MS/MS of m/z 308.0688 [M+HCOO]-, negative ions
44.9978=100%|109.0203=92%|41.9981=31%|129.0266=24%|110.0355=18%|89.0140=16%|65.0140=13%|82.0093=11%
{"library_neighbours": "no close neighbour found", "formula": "C9H11F2N3O4", "fragments": "129.0266 C5H3F2N2-; 110.0355 C4H4N3O-; 89.0140 C5HN2-; 65.0140 C3HN2-; 41.9981 CNO-", "diagnostic_ions": "41.9981 = cyanate", "groups": "alcohol; pyrimidine", "name": "gemcitabine", "smiles": "Nc1ccn(C2OC(CO)C(O)C2(F)F)c(=O)n1", "instrument": "Orbitrap ID-X", "collision_energy": "NCE 60"}
